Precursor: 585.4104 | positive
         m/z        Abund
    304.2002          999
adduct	[2M+Na]+
neutral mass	281.2103
formula	C15H27N3O2
instrument	Bruker timsTOF Pro 2
collision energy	40 eV
ccs	238.8
